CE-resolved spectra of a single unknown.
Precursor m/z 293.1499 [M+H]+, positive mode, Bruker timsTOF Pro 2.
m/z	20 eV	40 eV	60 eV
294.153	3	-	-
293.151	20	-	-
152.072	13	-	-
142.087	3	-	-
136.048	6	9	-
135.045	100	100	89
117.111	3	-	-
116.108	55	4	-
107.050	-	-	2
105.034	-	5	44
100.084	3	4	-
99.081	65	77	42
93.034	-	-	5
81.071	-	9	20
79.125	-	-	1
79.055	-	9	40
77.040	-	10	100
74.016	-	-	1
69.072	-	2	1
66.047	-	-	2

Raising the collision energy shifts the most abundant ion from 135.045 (C8H7O2+) to 77.040 (C6H5+).
Fragments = 152.072 C8H10NO2+, 135.045 C8H7O2+, 116.108 C6H14NO+, 105.034 C7H5O+, 99.081 C6H11O+, 81.071 C6H9+, 79.055 C6H7+, 77.040 C6H5+
Formula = C15H20N2O4
Smiles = C(=O)(NCc1cccc2c1OCO2)NCC1CCOCC1
Name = 3-[(1,3-dioxaindan-4-yl)methyl]-1-[(oxan-4-yl)methyl]urea
